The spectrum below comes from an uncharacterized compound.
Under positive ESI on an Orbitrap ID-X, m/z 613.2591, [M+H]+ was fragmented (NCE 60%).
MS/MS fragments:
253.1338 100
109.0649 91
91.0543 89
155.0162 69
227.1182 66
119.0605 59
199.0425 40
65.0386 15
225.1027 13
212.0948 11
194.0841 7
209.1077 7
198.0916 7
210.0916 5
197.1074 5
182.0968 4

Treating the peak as [M+H]+ leaves a neutral of 613.2591 - 1.0073 = 612.2518 Da.
Candidates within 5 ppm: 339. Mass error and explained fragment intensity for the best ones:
C33H36N6O4S -0.1 ppm, 100%
C27H35F3N6O7 -0.2 ppm, 100%
C32H40N2O8S +2.1 ppm, 100%
Fragment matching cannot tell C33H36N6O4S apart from C32H40N2O8S; the correct formula is C32H40N2O8S (+2.1 ppm, RDBE 14).
Working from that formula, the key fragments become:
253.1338 C16H17N2O+, loss of C16H24O7S
227.1182 C14H15N2O+, loss of C18H26O7S
225.1027 C14H13N2O+, loss of C18H28O7S
209.1077 C14H13N2+, loss of C18H28O8S
199.0425 C9H11O3S+, loss of C23H30N2O5
155.0162 C7H7O2S+, loss of C25H34N2O6
91.0543 C7H7+, loss of C25H34N2O8S; benzyl/tropylium
The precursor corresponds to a C32H40N2O8S species with structure Cc1ccc(S(=O)(=O)OCCOCCOCCOc2ccc(C=Cc3ccc(N(C)C(=O)OC(C)(C)C)cc3)cn2)cc1.
Note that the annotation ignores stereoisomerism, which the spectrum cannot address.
